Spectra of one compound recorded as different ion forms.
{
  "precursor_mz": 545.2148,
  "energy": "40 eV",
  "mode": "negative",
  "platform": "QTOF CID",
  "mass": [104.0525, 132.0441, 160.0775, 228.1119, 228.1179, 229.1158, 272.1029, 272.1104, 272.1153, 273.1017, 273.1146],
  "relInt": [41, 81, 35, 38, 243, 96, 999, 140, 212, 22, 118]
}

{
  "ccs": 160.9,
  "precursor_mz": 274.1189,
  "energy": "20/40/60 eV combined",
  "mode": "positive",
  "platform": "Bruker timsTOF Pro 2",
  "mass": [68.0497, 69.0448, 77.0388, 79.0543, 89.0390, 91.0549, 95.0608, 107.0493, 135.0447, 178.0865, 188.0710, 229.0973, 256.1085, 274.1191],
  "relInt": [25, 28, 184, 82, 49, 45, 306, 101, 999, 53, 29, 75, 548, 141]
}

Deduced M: 273.1110 from 545.2148 as [2M-H]-; 273.1116 from 274.1189 as [M+H]+.
{"formula": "C14H15N3O3", "fragments": "from the [M+H]+ precursor, 256.1085 C14H14N3O2+; 135.0447 C8H7O2+; 107.0493 C7H7O+; 95.0608 C5H7N2+; 77.0388 C6H5+", "smiles": "CC(C(=O)NCc1cccc(C(=O)O)c1)n1cccn1"}
